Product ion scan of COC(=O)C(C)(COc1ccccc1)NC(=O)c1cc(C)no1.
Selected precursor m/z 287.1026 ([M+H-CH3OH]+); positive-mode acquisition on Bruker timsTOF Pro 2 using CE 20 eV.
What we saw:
82.0290 36 <C4H4NO+>; 105.0709 43 <C8H9+>; 110.0237 129 <C5H4NO2+>; 115.0546 65 <C9H7+>; 117.0700 186 <C9H9+>; 127.0501 96 <C5H7N2O2+>; 133.0650 431 <C9H9O+>; 160.0751 21 <C10H10NO+>; 161.0599 999 <C10H9O2+>; 259.1060 23 <C14H15N2O3+>; 269.0922 452 <C15H13N2O3+>; 287.1014 375 <C15H15N2O4+>
